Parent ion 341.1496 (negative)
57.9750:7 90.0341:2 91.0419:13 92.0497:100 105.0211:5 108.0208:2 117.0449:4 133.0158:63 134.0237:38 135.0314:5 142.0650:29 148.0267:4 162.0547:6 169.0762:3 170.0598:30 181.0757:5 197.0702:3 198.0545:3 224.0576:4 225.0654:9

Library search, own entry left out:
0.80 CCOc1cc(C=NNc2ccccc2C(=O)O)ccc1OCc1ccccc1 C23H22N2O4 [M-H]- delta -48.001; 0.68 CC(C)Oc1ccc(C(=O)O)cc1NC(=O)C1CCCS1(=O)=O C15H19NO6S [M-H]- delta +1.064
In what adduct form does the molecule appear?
[M-H]-
Formulas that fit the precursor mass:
C18H25F2O2P (+2.5 ppm), C19H22N2O4 (-3.2 ppm), C10H24FN6O4P (-3.5 ppm); 25 CHNOPSFCl formulas within 5 ppm
Composition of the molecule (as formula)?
C19H22N2O4
Interpreted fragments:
170.0598 C11H8NO-, 142.0650 C10H8N-, 134.0237 C7H4NO2-, 92.0497 C6H6N-, 91.0419 C6H5N-
What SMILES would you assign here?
CCOc1cc(C=NNc2ccccc2C(=O)O)ccc1OC(C)C
Instrument:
Orbitrap ID-X
Which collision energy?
NCE 60
